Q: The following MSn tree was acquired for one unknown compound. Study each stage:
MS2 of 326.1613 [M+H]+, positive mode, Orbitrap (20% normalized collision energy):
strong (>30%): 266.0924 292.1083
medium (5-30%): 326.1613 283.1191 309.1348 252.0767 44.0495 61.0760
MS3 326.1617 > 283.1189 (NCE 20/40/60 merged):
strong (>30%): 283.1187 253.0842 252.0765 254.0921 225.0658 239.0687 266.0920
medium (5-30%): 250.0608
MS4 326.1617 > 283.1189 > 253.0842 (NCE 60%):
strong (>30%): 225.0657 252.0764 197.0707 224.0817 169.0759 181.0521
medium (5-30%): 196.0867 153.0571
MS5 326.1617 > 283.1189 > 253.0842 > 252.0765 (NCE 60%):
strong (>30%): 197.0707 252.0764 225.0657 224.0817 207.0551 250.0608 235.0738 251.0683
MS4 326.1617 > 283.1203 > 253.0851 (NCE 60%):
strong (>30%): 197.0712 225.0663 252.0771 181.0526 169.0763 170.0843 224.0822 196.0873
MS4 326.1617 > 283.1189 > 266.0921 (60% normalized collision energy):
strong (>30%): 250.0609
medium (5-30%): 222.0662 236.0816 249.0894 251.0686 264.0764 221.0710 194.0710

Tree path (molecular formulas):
C17H20N5O2+ -(C2H5N)-> C15H15N4O2+ -(CH4N)-> C14H11N3O2+ -(H)-> C14H10N3O2+
C17H20N5O2+ -(C2H5N)-> C15H15N4O2+ -(H3N)-> C15H12N3O2+
1. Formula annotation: C17H19N5O2
2. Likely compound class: Isoquinoline quinones
3. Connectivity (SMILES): c1nccc2c1C(=O)c1c(NCCN)ccc(NCCN)c1C2=O
4. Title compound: Pixantrone
